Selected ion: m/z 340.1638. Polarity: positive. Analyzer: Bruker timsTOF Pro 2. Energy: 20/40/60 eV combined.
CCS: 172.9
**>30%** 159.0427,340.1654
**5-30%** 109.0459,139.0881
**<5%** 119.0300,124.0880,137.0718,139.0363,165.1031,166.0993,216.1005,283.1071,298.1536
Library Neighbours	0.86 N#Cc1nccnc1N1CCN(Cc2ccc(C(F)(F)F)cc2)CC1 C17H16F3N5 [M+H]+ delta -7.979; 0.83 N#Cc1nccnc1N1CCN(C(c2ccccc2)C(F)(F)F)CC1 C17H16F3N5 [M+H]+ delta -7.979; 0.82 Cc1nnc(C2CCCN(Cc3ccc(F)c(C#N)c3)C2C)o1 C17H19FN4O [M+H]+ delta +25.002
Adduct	[M+H]+
Candidate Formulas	C17H20F3N3O (+2.0 ppm), C11H22FN5O6 (+3.3 ppm), C9H19F2N9O3 (-4.0 ppm), C14H21N5O5 (+6.6 ppm); 42 CHNOPSFCl formulas within 10 ppm
Formula	C17H20F3N3O
Smiles	Cc1nnc(C2CCCN(Cc3ccccc3C(F)(F)F)C2C)o1
